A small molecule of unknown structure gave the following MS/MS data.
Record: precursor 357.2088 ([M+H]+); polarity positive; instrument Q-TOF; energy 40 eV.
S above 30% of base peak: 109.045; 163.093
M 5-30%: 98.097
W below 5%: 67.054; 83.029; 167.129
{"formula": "C20H25FN4O", "smiles": "O=C(N1CCCC(Cn2cncn2)C1)C1(c2ccc(F)cc2)CCCC1"}
